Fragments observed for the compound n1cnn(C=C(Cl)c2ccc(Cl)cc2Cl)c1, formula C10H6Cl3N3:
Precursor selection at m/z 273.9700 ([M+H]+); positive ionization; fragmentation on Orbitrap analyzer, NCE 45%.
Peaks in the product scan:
(70.0397,79)|(169.9686,100)|(183.9720,15)|(192.9379,8)|(203.0242,8)|
(204.0329,12)|(204.9380,54)|(237.9941,24)|(273.9711,21)
